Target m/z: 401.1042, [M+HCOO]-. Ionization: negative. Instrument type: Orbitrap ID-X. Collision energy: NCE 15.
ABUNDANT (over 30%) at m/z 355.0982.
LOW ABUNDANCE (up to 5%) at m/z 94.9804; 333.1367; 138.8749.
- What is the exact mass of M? 356.1058
- Composition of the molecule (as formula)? C17H22Cl2N2O2
- What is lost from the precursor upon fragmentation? CH2O2 (formic acid from the adduct) to 355.0982
- Connectivity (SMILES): CC(C)(C)C(=O)N1CCC(C(=O)Nc2ccc(Cl)c(Cl)c2)CC1
